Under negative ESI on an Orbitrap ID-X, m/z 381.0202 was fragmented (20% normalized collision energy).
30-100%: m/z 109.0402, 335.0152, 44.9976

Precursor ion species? [M+HCOO]-
Which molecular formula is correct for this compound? C13H13BrN4O2
Major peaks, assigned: 335.0152 C13H12BrN4O2-, 109.0402 C5H5N2O-
Report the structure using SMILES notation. Cc1ccc(=O)n(CCNC(=O)c2cncc(Br)c2)n1
